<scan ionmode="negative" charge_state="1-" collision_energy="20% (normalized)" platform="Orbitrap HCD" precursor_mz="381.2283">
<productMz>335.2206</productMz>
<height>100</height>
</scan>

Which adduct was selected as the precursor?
[M+HCOO]-
Which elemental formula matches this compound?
C20H32O4
Write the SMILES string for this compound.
C=C1CCC2C(C)(C(=O)O)CCCC2(C)C1CCC(C)CC(=O)O
Compound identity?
Dihydroagathic acid
Which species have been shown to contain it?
Pinus sylvestris, Pinus merkusii, Pinus nigra, Juniperus formosana and others
